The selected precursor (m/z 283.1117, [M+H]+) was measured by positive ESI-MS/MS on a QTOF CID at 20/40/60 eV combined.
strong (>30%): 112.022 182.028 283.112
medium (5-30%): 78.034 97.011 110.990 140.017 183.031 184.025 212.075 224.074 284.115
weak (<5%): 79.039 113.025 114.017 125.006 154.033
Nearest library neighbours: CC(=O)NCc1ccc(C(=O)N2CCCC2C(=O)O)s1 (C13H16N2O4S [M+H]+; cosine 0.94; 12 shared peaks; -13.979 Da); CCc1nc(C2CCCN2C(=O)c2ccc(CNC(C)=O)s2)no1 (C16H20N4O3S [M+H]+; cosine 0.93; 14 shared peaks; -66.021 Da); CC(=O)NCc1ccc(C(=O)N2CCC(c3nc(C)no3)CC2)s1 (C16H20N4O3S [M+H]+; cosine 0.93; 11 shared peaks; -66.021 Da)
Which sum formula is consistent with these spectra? C13H18N2O3S
Annotated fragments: 224.074 C11H14NO2S+; 182.028 C8H8NO2S+; 112.022 C5H6NS+; 110.990 C5H3OS+; 78.034 C5H4N+
Rings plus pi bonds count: 6
Deduced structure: CC(=O)NCc1ccc(C(=O)NC2CCCOC2)s1
